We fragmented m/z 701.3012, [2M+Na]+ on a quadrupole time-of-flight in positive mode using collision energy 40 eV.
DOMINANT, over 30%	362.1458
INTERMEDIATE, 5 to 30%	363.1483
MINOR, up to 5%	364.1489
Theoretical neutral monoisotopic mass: 339.1558. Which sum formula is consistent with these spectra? C17H20F3N3O.
